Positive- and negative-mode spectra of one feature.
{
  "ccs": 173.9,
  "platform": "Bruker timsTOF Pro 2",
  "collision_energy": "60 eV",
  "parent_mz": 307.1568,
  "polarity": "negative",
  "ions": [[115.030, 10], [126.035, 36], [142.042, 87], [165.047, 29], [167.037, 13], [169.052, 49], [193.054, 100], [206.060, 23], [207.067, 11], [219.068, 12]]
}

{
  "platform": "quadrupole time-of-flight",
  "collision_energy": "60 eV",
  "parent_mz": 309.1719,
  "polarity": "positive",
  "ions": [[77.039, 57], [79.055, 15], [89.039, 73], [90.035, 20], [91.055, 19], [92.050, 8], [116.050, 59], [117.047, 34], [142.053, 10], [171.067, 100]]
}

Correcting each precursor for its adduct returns 308.1641 from 307.1568 as [M-H]-; 308.1646 from 309.1719 as [M+H]+.
FORMULA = C18H20N4O
FRAGMENTS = from the [M-H]- precursor, 219.068 C13H7N4-, 207.067 C12H7N4-, 169.052 C9H5N4-, 167.037 C9H3N4-, 142.042 C8H4N3-
SMILES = N#Cc1nnc2ccccc2c1NC(C1CC1)C(CO)C1CC1
